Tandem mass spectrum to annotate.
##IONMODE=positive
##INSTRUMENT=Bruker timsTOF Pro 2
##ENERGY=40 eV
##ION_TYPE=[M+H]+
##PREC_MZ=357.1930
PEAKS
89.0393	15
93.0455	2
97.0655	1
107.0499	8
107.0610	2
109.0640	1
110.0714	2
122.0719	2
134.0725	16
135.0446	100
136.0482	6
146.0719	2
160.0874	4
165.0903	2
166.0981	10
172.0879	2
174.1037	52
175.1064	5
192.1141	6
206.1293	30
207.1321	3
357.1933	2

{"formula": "C19H24N4O3", "smiles": "COC1CC(CNC(=O)c2cccc(CO)c2)N(c2cc(C)ncn2)C1"}
